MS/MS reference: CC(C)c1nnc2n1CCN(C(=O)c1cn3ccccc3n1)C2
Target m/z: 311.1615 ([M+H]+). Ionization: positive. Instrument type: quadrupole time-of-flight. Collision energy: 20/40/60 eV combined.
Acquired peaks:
INTENSE [>30%]: [145.041,311.163]
MODERATE [5-30%]: [90.034,117.046]
FAINT [<5%]: [163.052]
CCS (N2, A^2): 177.2
